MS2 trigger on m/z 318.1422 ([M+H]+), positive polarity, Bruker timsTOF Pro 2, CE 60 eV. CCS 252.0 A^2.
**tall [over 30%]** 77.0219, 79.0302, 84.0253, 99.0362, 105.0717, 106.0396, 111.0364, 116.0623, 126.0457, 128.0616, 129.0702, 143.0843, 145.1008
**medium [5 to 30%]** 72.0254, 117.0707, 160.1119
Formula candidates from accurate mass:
C9H19ClF3N7 (+2.1 ppm), C17H17F2N3O (+3.0 ppm), C9H21F2N5O3S (+5.1 ppm); 38 CHNOPSFCl formulas within 10 ppm
Identify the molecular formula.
C17H17F2N3O
Structural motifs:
amide, benzene ring, pyrimidine
Candidate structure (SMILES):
Cc1ccc2c(c1)C(NC(=O)c1cc(C(F)F)ncn1)CCC2
